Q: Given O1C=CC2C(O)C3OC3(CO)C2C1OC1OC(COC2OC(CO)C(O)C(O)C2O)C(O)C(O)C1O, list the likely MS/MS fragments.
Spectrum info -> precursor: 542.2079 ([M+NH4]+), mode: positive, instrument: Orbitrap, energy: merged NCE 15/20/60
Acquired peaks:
intense (30-100%): [119.049, 165.055]
moderate (5-30%): [81.069, 91.054, 137.059, 147.044, 183.065, 327.109]
